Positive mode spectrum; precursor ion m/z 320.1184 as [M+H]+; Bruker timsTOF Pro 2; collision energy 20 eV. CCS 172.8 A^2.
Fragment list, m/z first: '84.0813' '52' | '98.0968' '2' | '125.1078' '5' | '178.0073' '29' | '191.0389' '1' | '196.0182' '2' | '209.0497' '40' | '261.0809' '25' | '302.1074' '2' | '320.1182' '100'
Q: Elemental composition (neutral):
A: C14H17N5O2S
Q: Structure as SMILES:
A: CN(C(=O)c1csc(-c2cn[nH]c2)n1)C1CCCCNC1=O
